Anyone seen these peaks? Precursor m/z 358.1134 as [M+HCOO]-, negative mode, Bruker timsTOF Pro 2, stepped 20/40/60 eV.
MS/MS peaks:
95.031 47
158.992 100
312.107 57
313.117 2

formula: C15H20FNO3S
smiles: O=C(NCCCS(=O)(=O)c1cccc(F)c1)C1CCCC1
